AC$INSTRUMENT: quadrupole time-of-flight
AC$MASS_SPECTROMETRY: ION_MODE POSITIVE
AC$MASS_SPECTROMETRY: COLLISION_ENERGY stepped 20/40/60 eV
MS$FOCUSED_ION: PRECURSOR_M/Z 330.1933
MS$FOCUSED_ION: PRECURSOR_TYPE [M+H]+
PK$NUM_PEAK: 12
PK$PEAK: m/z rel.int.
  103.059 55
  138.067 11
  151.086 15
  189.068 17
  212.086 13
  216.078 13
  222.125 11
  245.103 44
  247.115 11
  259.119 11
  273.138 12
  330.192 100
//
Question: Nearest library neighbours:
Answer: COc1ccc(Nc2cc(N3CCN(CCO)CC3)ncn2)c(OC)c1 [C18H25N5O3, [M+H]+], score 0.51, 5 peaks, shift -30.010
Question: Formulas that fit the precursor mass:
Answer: C17H23N5O2 (+2.6 ppm), C13H28FNO7 (+3.2 ppm), C14H29F2NO3S (+7.3 ppm); 26 CHNOPSFCl formulas within 10 ppm
Question: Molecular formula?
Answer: C17H23N5O2
Question: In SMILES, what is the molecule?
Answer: COc1ccc(Nc2cc(N3CCN(C)CC3)ncn2)c(OC)c1
